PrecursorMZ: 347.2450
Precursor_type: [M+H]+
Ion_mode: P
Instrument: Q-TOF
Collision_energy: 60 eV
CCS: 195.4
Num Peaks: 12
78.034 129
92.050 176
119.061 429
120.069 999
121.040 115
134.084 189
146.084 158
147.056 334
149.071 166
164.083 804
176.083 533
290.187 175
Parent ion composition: C19H31N4O2+
Exercise: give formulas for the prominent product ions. 176.083 C9H10N3O+, 164.083 C8H10N3O+, 147.056 C8H7N2O+, 120.069 C7H8N2+, 119.061 C7H7N2+
What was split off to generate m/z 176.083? C10H21NO
Assigned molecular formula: C19H30N4O2
Give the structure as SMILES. CN1CCN(c2cc(C(=O)NCCC3CCCCC3O)ccn2)CC1
Any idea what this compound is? rac-N-{2-[(1R,2R)-2-hydroxycyclohexyl]ethyl}-2-(4-methylpiperazin-1-yl)pyridine-4-carboxamide
